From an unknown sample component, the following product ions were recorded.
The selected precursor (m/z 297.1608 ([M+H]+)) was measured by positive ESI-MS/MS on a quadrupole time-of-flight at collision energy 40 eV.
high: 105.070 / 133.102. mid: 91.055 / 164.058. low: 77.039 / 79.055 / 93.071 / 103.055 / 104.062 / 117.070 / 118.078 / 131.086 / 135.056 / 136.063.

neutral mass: 296.1525
precursor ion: C18H21N2O2+
fragments: 164.058 C8H8N2O2+, 133.102 C10H13+, 105.070 C8H9+, 103.055 C8H7+, 91.055 C7H7+, 79.055 C6H7+
diagnostic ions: 91.055 = benzyl/tropylium; 77.039 = phenyl
formula: C18H20N2O2
rdbe: 10
groups: lactam, aniline nitrogen, benzene ring
smiles: CCCc1cccc(CNc2ccc3c(c2)OCC(=O)N3)c1
